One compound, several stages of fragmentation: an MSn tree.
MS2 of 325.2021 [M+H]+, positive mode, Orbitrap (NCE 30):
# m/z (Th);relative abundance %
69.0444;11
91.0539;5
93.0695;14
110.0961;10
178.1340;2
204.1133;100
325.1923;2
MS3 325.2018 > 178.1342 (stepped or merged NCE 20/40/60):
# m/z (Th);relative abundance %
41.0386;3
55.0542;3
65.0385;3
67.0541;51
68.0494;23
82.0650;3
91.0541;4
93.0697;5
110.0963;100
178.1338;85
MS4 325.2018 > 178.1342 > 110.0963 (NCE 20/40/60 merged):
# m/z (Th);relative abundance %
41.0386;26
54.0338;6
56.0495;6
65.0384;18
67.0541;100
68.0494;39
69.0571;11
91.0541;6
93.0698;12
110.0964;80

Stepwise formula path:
C19H25N4O+ -(C9H9NO)-> C10H16N3+ -(C3H4N2)-> C7H12N+
Which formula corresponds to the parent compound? C19H24N4O. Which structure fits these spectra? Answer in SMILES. Cc1ccc(NC(=O)N2C3CCC2CC(n2cccn2)C3)cc1C.
